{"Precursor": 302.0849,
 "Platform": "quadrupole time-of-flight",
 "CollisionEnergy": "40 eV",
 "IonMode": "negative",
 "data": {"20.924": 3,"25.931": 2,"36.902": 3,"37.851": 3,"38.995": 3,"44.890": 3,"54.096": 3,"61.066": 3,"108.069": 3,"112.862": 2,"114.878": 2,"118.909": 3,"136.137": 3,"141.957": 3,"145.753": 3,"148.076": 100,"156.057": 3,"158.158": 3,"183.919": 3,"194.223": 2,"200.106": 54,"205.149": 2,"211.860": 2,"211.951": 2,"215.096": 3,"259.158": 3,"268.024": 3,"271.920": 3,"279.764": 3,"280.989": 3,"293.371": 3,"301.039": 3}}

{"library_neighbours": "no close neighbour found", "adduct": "[M-H]-", "neutral_mass": "303.0929", "formula": "C16H17NO3S", "fragments": "148.076 C9H10NO-", "smiles": "Cc1ccc(CNC(=O)CCc2ccc(C(=O)O)cc2)s1", "name": "4-(2-{[(5-methylthiophen-2-yl)methyl]carbamoyl}ethyl)benzoic acid"}
